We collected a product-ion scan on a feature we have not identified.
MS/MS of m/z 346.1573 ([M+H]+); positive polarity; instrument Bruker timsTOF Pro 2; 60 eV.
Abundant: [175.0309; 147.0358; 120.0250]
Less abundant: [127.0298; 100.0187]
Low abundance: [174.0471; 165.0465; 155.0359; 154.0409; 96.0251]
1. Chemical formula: C18H20FN3O3
2. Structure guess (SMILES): O=C(c1cc2nccnc2cc1F)N1CCOCC1C1CCCC1O
